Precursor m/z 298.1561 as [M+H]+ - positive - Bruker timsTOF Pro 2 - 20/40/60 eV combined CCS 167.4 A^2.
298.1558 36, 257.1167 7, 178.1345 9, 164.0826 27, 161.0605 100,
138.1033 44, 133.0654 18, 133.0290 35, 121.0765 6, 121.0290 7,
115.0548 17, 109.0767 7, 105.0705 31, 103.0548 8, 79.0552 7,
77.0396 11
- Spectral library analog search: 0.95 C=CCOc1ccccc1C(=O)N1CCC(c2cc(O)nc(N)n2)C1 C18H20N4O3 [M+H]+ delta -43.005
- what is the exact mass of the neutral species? 297.1477
- Give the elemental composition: C17H19N3O2
- What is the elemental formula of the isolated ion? C17H20N3O2+
- Peak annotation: 164.0826 C8H10N3O+, 161.0605 C10H9O2+, 138.1033 C7H12N3+, 133.0654 C9H9O+, 133.0290 C8H5O2+, 115.0548 C9H7+, 105.0705 C8H9+, 77.0396 C6H5+
- Are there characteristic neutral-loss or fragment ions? 77.0396 = phenyl
- Groups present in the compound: amide; benzene ring; pyrrolidine; imidazole
- Annotation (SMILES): C=CCOc1ccccc1C(=O)N1CCC(c2ncc[nH]2)C1
